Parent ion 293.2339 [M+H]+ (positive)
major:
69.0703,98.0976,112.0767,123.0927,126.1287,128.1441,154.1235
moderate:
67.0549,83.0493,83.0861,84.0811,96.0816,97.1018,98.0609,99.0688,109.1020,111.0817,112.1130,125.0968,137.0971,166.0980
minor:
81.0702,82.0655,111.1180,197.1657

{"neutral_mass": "292.2263", "candidate_formulas": "C16H28N4O (+1.1 ppm), C13H29FN4O2 (-2.8 ppm), C14H33N2O2P (-4.6 ppm), C15H33ClN2O (-5.2 ppm), C15H32O5 (+5.6 ppm); 6 CHNOPSFCl formulas within 10 ppm", "formula": "C16H28N4O", "rdbe": "5", "smiles": "c1(CCNC(=O)N2CCC(C)CC(C)C2)cnn(C)c1C", "instrument": "Bruker timsTOF Pro 2", "collision_energy": "40 eV", "ccs": "172.6"}
